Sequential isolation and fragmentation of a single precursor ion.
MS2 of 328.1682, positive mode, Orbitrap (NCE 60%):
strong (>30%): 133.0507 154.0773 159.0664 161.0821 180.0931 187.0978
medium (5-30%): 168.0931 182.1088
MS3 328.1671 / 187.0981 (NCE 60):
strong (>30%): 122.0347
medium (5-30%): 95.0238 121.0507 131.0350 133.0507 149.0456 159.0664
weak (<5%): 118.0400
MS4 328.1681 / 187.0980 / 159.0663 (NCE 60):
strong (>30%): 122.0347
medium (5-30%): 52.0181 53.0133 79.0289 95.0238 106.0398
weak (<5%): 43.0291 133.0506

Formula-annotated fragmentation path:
C16H19FN7+, minus C6H8FN3 gives C10H11N4+, minus C2H4 gives C8H7N4+
Adduct	[M+H]+
Formula	C16H18FN7
Smiles	CCc1ncnc(N2CCCN(c3nccc(C#N)n3)CC2)c1F
Name	2-[4-(6-ethyl-5-fluoropyrimidin-4-yl)-1,4-diazepan-1-yl]pyrimidine-4-carbonitrile
